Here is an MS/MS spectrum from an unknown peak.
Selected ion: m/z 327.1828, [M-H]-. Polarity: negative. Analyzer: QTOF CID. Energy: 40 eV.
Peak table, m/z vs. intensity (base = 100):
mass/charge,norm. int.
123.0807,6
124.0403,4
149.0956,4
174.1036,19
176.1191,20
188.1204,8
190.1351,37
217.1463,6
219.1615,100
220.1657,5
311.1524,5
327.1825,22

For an [M-H]- ion, the uncharged species has mass 327.1828 + 1.0073 = 328.1901 Da.
Elemental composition C18H24N4O2 (+0.5 ppm, RDBE 9), picked from 30 formulas within 10 ppm.
Consistent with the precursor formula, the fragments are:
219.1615 C12H19N4-, loss of C6H4O2
217.1463 C12H17N4-, loss of C6H6O2
190.1351 C11H16N3-, loss of C7H7NO2
188.1204 C11H14N3-, loss of C7H9NO2
176.1191 C10H14N3-, loss of C8H9NO2
174.1036 C10H12N3-, loss of C8H11NO2
123.0807 C8H11O-, loss of C10H12N4O
Confirmed: Cc1occc1C(=O)N1CC(c2nc(C(C)C)n[nH]2)C(C2CC2)C1 (C18H24N4O2).
